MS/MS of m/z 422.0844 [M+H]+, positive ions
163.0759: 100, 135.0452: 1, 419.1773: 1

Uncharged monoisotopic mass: 421.0751. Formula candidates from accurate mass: C15H18ClF2N5O3S (-3.7 ppm), C20H20ClNO5S (+4.9 ppm), C16H22ClFN3O3PS (-4.9 ppm), C17H22Cl2FN3O2S (-5.4 ppm), C15H21ClFN5O2S2 (-9.0 ppm); 243 CHNOPSFCl formulas within 10 ppm. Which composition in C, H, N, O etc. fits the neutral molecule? C20H20ClNO5S. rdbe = 11. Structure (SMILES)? O=C(NCc1cccc2c1OCCCO2)C1(S(=O)(=O)c2ccc(Cl)cc2)CC1. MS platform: Bruker timsTOF Pro 2. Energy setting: 20 eV. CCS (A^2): 192.3.
